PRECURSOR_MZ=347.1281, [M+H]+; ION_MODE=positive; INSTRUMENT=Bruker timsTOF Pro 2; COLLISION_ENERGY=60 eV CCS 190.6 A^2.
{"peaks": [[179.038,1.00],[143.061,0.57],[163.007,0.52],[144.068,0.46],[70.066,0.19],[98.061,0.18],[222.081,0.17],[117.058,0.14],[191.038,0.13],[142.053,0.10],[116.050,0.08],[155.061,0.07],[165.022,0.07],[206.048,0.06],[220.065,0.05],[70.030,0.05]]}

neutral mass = 346.1197
candidate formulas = C13H12F2N10 (-1.8 ppm), C9H21Cl2FN8O (+2.6 ppm), C17H19ClN4O2 (+3.4 ppm), C14H23Cl2F3N2 (+5.2 ppm); 87 CHNOPSFCl formulas within 10 ppm
formula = C17H19ClN4O2
fragments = 179.038 C9H8ClN2+; 163.007 C8H4ClN2+; 144.068 C9H8N2+; 143.061 C9H7N2+; 70.066 C4H8N+
groups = amide, lactam, aniline nitrogen, nitrile, benzene ring, piperazine, aryl chloride
smiles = N#Cc1ccc(N2CCN(C(=O)C3CCC(=O)NC3)CC2)c(Cl)c1
